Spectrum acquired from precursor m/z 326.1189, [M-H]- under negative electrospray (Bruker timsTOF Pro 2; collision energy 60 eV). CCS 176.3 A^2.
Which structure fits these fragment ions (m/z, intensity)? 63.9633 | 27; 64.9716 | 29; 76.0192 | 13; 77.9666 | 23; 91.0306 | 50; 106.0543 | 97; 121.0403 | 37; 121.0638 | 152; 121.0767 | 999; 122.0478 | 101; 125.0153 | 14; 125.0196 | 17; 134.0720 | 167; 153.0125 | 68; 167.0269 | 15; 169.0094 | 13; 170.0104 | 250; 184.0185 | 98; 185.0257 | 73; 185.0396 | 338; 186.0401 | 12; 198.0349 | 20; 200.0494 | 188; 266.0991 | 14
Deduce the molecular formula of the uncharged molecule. C14H21N3O4S. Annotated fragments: 200.0494 C7H10N3O2S-, 185.0396 C7H9N2O2S-, 184.0185 C6H6N3O2S-, 153.0125 C6H5N2OS-, 121.0767 C7H9N2-, 106.0543 C6H6N2-. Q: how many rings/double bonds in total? 6. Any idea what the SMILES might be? CN(C)c1ccc(S(=O)(=O)N2CCCCC2CC(=O)O)cn1.
